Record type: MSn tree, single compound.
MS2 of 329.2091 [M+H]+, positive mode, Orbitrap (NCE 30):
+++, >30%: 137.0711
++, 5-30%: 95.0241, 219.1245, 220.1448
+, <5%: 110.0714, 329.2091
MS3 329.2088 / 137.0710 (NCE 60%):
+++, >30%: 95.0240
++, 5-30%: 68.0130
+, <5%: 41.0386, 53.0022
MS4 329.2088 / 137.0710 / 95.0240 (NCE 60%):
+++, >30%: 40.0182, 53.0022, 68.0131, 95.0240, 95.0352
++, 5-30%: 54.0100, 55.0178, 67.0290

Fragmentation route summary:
C17H25N6O+, minus C10H16N4 gives C7H9N2O+, minus C3H6 gives C4H3N2O+
1. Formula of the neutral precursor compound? C17H24N6O
2. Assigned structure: CC(C)n1cc(C(=O)N2CCC(N(C)c3cccnn3)CC2)cn1
